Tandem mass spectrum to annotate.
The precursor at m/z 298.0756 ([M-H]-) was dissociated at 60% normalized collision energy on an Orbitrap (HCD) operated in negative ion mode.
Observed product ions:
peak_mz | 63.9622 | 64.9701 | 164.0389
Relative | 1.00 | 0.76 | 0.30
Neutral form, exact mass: 299.0827
Interpret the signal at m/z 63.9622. O2S-
What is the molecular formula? C13H17NO5S
Unsaturation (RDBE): 6
Groups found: carboxylic acid; sulfonamide; benzene ring; morpholine
Structure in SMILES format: Cc1c(C(=O)O)cccc1S(=O)(=O)N1CCOC(C)C1
